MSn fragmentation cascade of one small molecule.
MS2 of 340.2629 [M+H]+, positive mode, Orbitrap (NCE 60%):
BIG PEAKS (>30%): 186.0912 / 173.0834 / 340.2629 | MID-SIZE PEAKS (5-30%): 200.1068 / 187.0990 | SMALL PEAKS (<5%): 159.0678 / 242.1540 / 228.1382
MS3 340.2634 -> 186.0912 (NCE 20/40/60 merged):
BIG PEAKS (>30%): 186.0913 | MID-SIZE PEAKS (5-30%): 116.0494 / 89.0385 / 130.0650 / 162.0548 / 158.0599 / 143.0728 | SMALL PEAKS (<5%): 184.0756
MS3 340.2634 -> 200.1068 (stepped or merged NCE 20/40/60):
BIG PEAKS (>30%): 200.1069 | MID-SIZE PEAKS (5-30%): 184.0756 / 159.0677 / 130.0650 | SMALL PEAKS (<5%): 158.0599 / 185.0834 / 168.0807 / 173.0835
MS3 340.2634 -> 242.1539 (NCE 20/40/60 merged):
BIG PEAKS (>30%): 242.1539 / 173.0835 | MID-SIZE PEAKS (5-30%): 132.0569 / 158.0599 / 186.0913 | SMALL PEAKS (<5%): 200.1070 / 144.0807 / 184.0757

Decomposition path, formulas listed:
C23H34NO+ -(C11H22)-> C12H12NO+
C23H34NO+ -(C10H20)-> C13H14NO+
C23H34NO+ -(C7H14)-> C16H20NO+
{"formula": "C23H33NO", "smiles": "CCCCC=CCCCCCCCc1cc(=O)c2ccccc2n1C", "name": "Evocarpine"}
